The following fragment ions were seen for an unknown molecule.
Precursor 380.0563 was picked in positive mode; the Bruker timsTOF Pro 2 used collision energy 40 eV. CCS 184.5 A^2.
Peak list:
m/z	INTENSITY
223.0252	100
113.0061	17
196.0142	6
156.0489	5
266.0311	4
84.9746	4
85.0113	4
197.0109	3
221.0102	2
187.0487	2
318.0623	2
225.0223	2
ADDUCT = [M+H]+
FORMULA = C13H13ClF3N5OS
SMILES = CCc1nnsc1C(=O)NCCNc1ncc(C(F)(F)F)cc1Cl
